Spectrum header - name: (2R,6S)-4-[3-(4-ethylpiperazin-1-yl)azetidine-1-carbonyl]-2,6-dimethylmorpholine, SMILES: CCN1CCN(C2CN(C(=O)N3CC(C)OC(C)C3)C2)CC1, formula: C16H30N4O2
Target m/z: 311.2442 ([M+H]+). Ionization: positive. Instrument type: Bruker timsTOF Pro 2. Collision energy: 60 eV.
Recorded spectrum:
moderate: m/z 82.065 [C5H8N+] 83.061 [C4H7N2+] 94.065 [C6H8N+] 96.068 [C5H8N2+] 109.076 [C6H9N2+] 124.099 [C7H12N2+] 153.139 [C9H17N2+] 196.145 [C10H18N3O+]
intense: m/z 84.045 [C4H6NO+] 84.081 [C5H10N+] 96.081 [C6H10N+] 97.076 [C5H9N2+] 111.092 [C6H11N2+] 123.092 [C7H11N2+] 125.108 [C7H13N2+] 138.116 [C8H14N2+]
